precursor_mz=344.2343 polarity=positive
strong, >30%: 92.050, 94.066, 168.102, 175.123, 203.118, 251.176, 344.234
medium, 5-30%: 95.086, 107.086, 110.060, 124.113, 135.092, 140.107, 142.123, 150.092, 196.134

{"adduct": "[M+H]+", "formula": "C20H29N3O2", "smiles": "O=C(C1CCCN(Cc2cccnc2)C1)N1CC2CCC(O)CC2C1", "name": "2-{1-[(pyridin-3-yl)methyl]piperidine-3-carbonyl}-octahydro-1H-isoindol-5-ol", "instrument": "Bruker timsTOF Pro 2", "collision_energy": "40 eV", "ccs": "189.6"}
